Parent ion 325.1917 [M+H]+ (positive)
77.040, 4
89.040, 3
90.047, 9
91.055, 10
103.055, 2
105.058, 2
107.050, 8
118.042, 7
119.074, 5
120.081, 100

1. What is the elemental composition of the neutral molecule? C20H24N2O2
2. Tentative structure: CNC(=O)c1ccc(CN2CC(C)OCC2c2ccccc2)cc1
3. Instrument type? Bruker timsTOF Pro 2
4. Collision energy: 60 eV
5. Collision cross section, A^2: 184.4
